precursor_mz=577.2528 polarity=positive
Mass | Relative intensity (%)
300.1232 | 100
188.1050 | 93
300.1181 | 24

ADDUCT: [2M+Na]+
NEUTRAL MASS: 277.1314
FORMULA: C15H19NO4
GROUPS: carboxylic acid, amide, methoxy, benzene ring
SMILES: COc1ccccc1CCN(C)C(=O)C1(C(=O)O)CC1
INSTRUMENT: Bruker timsTOF Pro 2
COLLISION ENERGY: 40 eV
CCS: 222.0
